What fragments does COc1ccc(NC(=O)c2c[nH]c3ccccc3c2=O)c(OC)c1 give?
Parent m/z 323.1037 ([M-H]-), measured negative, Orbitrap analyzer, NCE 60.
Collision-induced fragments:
**BIG PEAKS (over 30%)** 122.0241
**MID-SIZE PEAKS (5 to 30%)** 137.0475 [C7H7NO2-] 143.0369 [C9H5NO-] 144.0447 [C9H6NO-]
**SMALL PEAKS (up to 5%)** 159.0318 171.0318 [C10H5NO2-]
